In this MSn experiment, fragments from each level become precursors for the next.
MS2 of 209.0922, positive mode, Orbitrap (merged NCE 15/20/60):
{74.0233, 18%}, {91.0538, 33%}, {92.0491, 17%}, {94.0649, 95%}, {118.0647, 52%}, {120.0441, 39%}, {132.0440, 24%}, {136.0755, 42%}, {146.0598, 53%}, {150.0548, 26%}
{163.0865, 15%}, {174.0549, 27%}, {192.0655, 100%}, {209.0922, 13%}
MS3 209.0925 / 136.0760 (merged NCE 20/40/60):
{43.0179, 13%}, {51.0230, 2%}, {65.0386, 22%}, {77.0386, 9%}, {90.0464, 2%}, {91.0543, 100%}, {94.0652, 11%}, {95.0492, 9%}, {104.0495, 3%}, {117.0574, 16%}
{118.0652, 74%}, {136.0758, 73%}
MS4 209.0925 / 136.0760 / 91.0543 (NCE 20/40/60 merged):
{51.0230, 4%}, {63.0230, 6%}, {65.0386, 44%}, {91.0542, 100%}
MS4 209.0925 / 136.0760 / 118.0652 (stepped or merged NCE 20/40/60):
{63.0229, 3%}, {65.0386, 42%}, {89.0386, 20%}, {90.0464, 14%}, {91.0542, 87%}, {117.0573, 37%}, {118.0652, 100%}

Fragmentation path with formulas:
C10H13N2O3+, minus C2H3NO2 gives C8H10NO+, minus CH3NO gives C7H7+
C10H13N2O3+, minus C2H3NO2 gives C8H10NO+, minus H2O gives C8H8N+
State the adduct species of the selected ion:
[M+H]+
Which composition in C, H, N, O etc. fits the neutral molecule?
C10H12N2O3
Assign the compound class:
Organic oxygen compounds > Organooxygen compounds > Carbonyl compounds
Structure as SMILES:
Nc1ccccc1C(=O)CC(N)C(=O)O
So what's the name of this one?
kynurenine
Known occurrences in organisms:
Homo sapiens
